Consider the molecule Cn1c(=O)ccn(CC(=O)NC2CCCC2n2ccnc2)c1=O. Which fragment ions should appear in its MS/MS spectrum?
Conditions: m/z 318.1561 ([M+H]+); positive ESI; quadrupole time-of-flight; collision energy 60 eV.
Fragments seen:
STRONG [>30%]: 82.0298
MEDIUM [5-30%]: 69.0457, 84.0817, 139.0510
Ion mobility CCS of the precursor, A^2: 169.8
